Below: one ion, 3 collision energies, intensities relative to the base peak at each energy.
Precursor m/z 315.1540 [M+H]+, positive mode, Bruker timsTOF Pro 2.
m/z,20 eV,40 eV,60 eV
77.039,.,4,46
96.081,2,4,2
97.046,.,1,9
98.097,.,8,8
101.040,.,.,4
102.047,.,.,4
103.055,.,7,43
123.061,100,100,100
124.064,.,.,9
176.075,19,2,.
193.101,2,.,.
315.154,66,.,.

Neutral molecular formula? C15H23FN2O2S. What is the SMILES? Cc1ccc(CNC2CCN(S(C)(=O)=O)CC2C)cc1F.
